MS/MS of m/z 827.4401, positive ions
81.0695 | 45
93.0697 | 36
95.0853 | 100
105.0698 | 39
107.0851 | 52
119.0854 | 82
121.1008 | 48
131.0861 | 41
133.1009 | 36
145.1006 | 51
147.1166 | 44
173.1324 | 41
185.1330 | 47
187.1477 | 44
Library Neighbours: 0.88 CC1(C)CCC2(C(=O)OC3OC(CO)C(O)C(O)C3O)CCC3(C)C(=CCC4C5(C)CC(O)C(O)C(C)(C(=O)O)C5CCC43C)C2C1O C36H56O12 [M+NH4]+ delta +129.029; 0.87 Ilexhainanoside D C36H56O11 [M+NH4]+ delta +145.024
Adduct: [M+H]+
Formula: C42H66O16
Class: Prenol lipids / Triterpenoids
Smiles: CC1(C)CCC2(C(=O)OC3OC(COC4OC(CO)C(O)C(O)C4O)C(O)C(O)C3O)CCC3(C)C(=CCC4C5(C)CCC(O)C(C)(C(=O)O)C5CCC43C)C2C1O
Instrument: Orbitrap ID-X
Collision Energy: 60% (normalized)
